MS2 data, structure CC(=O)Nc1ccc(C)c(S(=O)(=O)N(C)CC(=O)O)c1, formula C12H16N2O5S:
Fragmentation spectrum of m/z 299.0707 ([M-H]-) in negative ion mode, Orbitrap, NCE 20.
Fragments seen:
strong (>30%): 212.0381 299.0702
medium (5-30%): 64.9698 148.0763
